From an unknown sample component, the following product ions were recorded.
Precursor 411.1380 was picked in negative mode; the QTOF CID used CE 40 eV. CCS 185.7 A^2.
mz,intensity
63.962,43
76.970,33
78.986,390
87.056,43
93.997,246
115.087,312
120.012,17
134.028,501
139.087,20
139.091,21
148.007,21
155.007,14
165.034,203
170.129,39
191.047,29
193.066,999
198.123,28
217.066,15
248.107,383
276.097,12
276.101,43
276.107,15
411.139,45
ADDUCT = [M-H]-
FORMULA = C14H28N4O6S2
SMILES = CC(NS(C)(=O)=O)C(=O)NC1CC(N(C)C(=O)C(C)(C)NS(C)(=O)=O)C1
